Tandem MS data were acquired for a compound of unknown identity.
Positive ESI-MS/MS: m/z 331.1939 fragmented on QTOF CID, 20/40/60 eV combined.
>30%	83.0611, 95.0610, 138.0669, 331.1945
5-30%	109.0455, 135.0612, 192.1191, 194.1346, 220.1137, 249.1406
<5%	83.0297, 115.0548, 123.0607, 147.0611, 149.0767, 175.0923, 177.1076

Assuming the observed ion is [M+H]+, M is 331.1939 - 1.0073 = 330.1866 Da.
The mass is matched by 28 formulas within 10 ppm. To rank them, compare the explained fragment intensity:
C18H23FN4O +3.1 ppm, 100%
C15H24F2N4O2 -0.3 ppm, 81%
C15H27FN4OS -7.1 ppm, 81%
C11H20F2N10 +7.8 ppm, 74%
With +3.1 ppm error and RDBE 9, C18H23FN4O fits the fragments better than the alternatives.
Key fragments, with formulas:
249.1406 C14H18FN2O+, loss of C4H6N2
220.1137 C13H15FNO+, loss of C5H9N3
194.1346 C12H17FN+, loss of C6H7N3O
138.0669 C6H8N3O+, loss of C12H16FN
135.0612 C9H8F+, loss of C9H16N4O
109.0455 C7H6F+, loss of C11H18N4O; fluorobenzyl
83.0611 C4H7N2+, loss of C14H17FN2O
Substructures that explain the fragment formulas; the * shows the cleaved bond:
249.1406 *CNC(=O)N1CCC(Cc2cccc(F)c2)CC1
220.1137 *C(=O)N1CCC(Cc2cccc(F)c2)CC1
194.1346 *N1CCC(Cc2cccc(F)c2)CC1
138.0669 *C(=O)NCc1cnn(C)c1
The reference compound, Cn1cc(CNC(=O)N2CCC(Cc3cccc(F)c3)CC2)cn1, has the formula C18H23FN4O.
